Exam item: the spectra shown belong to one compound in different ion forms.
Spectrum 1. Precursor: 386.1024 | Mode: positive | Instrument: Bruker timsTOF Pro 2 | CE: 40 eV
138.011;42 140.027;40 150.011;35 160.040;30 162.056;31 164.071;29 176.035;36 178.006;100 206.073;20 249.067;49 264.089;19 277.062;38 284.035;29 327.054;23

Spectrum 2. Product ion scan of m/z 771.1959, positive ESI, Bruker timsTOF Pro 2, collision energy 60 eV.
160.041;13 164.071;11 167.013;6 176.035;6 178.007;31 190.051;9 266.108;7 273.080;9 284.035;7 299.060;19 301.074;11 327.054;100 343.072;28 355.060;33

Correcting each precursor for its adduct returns 385.0951 from 386.1024 as [M+H]+, 385.0943 from 771.1959 as [2M+H]+.
FORMULA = C18H16ClN5O3
FRAGMENTS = from the [2M+H]+ precursor, 190.051 C10H8NO3+, 176.035 C9H6NO3+, 164.071 C9H10NO2+, 160.041 C9H6NO2+
SMILES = Clc1ccccc1-n1cc(C(=O)Nc2cc(C(=O)NC)ccc2OC)nn1
